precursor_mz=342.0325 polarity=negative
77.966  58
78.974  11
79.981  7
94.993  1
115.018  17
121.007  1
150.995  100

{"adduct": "[M-H]-", "neutral_mass": "343.0394", "candidate_formulas": "C13H14ClN3O4S (+1.2 ppm), C8H17ClF3N3O2S2 (-1.5 ppm), C11H7F2N5O6 (+9.7 ppm); 113 CHNOPSFCl formulas within 10 ppm", "formula": "C13H14ClN3O4S", "fragments": "150.995 C8H4ClO-, 78.974 HNO2S-, 77.966 NO2S-", "groups": "amide, sulfonamide, benzene ring, piperazine, furan, aryl chloride", "smiles": "C1CN(S(N)(=O)=O)CCN1C(=O)c1cc2cc(Cl)ccc2o1", "instrument": "Bruker timsTOF Pro 2", "collision_energy": "60 eV", "ccs": "183.6"}
